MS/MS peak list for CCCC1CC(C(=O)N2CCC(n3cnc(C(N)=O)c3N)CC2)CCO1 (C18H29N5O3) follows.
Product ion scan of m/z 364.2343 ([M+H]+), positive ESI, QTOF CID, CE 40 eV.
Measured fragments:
strong (>30%): 84.082 [C5H10N+] 110.036 [C4H4N3O+] 155.108 [C9H15O2+] 220.171 [C14H22NO+]
medium (5-30%): 125.097 [C8H13O+] 137.097 [C9H13O+] 238.182 [C14H24NO2+] 347.209 [C18H27N4O3+]
CCS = 197.0
